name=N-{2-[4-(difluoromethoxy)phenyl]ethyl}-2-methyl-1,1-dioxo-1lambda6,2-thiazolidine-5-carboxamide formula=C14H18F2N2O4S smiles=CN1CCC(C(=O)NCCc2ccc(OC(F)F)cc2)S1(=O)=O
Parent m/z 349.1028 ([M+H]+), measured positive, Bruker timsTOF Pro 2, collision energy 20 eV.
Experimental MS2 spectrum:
msms <- data.frame(peak_mz = c(171.0623, 329.0976, 204.1027, 146.0282, 269.1467, 309.0911, 175.0543, 229.1344, 245.1289, 221.1456, 102.0380),
  height = c(100, 77, 36, 33, 29, 20, 19, 18, 17, 14, 13),
  ann = c("C9H9F2O+", "C14H18FN2O4S+", NA, NA, "C14H19F2N2O+", "C14H17N2O4S+", NA, NA, "C14H17N2O2+", NA, NA))
